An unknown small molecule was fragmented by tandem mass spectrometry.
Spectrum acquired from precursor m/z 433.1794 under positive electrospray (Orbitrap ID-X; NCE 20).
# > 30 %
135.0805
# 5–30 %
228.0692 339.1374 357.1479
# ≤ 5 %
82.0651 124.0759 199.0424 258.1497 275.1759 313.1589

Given [M+H]+, one obtains M = 433.1794 - 1.0073 = 432.1721 Da.
89 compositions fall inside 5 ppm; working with C22H28N2O5S (+0.5 ppm; RDBE 10).
Identify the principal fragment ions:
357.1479 C16H25N2O5S+, loss of C6H4
339.1374 C16H23N2O4S+, loss of C6H6O
228.0692 C10H14NO3S+, loss of C12H15NO2
135.0805 C9H11O+, loss of C13H18N2O4S
Possible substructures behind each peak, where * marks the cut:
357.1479 *OC(=O)N1CCC(CNS(=O)(=O)CCc2ccc(OC)cc2)CC1
339.1374 *C(=O)N1CCC(CNS(=O)(=O)CCc2ccc(OC)cc2)CC1
228.0692 *CNS(=O)(=O)CCc1ccc(OC)cc1
135.0805 *CCc1ccc(OC)cc1
Correct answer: COc1ccc(CCS(=O)(=O)NCC2CCN(C(=O)Oc3ccccc3)CC2)cc1 with formula C22H28N2O5S
